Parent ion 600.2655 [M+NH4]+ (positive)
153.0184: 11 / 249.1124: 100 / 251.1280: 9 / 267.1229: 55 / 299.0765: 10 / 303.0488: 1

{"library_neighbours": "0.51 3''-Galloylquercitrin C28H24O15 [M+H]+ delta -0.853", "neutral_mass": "582.2312", "formula": "C28H38O13", "precursor_ion": "C28H42NO13+", "fragments": "267.1229 C14H19O5+; 251.1280 C14H19O4+; 249.1124 C14H17O4+", "class": "Lignans, neolignans and related compounds > Lignan glycosides", "np_class": "Shikimates and Phenylpropanoids / Lignans", "smiles": "COc1cc(C2c3c(cc(OC)c(O)c3OC)CC(CO)C2COC2OC(CO)C(O)C(O)C2O)cc(OC)c1O", "name": "(-)-Lyoniresinol 9'-O-glucoside", "reported_from": "Acanthus ilicifolius, Cordiera sessilis and 3 more", "instrument": "Orbitrap ID-X", "collision_energy": "NCE 15%"}
